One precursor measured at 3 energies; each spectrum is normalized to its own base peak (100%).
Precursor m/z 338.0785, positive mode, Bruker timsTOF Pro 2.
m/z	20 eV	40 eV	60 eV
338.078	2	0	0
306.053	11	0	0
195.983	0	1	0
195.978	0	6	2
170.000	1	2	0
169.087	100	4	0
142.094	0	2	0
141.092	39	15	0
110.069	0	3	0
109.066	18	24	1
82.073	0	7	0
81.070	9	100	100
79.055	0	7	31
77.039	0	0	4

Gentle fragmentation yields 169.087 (C9H13O3+) as the main ion, while stronger fragmentation makes 81.070 (C6H9+) the main ion.
Adduct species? [M+H]+
Molecular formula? C12H14F3N3O3S
Proposed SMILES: COC(=O)C1CCCC(C(=O)Nc2nnc(C(F)(F)F)s2)C1
What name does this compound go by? methyl 3-{[5-(trifluoromethyl)-1,3,4-thiadiazol-2-yl]carbamoyl}cyclohexane-1-carboxylate
